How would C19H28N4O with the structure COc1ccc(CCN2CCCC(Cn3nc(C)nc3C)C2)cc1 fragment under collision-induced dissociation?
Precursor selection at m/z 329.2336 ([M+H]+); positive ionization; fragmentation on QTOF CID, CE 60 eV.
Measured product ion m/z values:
77.039=52% [C6H5+], 79.054=56% [C6H7+], 91.055=21% [C7H7+], 92.064=2% [C7H8+], 103.054=65% [C8H7+], 105.070=100% [C8H9+], 119.049=6% [C8H7O+], 120.057=33% [C6H6N3+], 135.081=56% [C9H11O+]
Ion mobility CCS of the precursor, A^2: 180.1
